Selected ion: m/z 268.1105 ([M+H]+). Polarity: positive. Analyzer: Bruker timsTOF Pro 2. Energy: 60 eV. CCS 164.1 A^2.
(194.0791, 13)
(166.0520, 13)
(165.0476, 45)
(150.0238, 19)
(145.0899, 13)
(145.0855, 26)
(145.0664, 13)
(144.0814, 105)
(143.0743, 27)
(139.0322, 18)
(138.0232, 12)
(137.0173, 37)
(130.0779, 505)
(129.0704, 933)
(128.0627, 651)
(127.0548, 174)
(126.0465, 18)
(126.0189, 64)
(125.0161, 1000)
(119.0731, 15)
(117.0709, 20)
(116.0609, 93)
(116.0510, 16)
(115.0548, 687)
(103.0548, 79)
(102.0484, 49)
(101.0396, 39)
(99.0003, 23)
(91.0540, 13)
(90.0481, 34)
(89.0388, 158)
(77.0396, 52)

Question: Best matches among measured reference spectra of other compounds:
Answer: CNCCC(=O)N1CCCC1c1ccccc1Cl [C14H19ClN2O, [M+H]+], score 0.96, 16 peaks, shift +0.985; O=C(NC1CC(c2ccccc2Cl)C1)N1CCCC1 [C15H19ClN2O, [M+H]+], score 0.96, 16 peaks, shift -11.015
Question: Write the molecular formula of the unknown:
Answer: C14H18ClNO2
Question: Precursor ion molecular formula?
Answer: C14H19ClNO2+
Question: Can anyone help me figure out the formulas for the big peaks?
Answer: 130.0779 C10H10+; 129.0704 C10H9+; 128.0627 C10H8+; 125.0161 C7H6Cl+; 115.0548 C9H7+
Question: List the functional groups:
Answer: amide, alcohol, benzene ring, pyrrolidine, aryl chloride
Question: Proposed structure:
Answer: c1cc(Cl)ccc1C1CCN(C(=O)C(C)(C)O)C1
